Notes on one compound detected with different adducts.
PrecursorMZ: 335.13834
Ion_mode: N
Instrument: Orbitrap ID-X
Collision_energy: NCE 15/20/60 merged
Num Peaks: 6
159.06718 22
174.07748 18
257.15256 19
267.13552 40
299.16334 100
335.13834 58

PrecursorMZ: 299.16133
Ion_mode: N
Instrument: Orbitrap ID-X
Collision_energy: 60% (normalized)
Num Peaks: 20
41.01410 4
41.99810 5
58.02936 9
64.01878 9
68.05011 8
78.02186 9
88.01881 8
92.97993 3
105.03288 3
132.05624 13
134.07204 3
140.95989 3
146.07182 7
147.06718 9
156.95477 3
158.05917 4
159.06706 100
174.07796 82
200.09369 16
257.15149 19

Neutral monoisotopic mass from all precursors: 300.1689 from 335.13834 as [M+Cl]-; 300.1686 from 299.16133 as [M-H]-.
{"formula": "C15H20N6O", "fragments": "from the [M-H]- precursor, 257.15149 C13H17N6-, 200.09369 C10H10N5-, 174.07796 C8H8N5-, 159.06706 C8H7N4-, 64.01878 C4H2N-", "smiles": "CC(=O)N1CCC(Nc2ccc3nnc(C4CC4)n3n2)CC1"}
